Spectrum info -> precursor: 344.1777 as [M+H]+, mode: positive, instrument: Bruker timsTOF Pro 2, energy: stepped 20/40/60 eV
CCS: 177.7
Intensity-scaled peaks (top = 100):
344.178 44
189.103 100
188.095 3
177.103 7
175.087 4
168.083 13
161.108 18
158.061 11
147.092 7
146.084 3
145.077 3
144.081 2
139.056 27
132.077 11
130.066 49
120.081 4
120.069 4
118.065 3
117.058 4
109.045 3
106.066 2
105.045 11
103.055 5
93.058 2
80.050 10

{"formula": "C19H22FN3O2", "smiles": "COc1cccc(CNCC2CC(=O)N(C)C2c2ccncc2)c1F"}
